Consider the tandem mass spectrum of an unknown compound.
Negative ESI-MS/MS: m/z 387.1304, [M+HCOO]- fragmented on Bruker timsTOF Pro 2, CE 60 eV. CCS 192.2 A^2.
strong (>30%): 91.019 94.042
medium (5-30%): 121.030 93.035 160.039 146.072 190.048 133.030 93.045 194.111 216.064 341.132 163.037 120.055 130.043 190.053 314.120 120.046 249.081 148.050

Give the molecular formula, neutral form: C17H18N4O4. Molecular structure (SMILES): O=C(NC1CCOCC1Nc1ccncn1)c1ccc2c(c1)OCO2.
